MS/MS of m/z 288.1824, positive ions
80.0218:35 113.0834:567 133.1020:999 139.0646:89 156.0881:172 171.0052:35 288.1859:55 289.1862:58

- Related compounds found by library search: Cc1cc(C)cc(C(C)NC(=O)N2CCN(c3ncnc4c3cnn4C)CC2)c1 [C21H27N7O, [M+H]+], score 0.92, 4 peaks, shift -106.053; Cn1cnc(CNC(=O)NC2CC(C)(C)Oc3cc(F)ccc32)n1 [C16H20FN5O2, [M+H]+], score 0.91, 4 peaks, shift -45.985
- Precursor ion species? [M+H]+
- Which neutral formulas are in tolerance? C15H21N5O (+1.8 ppm), C15H29NS2 (+3.4 ppm), C10H21F4N5 (+6.3 ppm); 10 CHNOPSFCl formulas within 10 ppm
- What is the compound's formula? C15H21N5O
- Fragment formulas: 156.0881 C5H10N5O+; 133.1020 C10H13+; 113.0834 C4H9N4+
- Enter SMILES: Cc1cccc(C(C)NC(=O)N(C)Cc2nnc[nH]2)c1C
- Instrument: Bruker timsTOF Pro 2
- CE: 20 eV
- CCS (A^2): 245.5
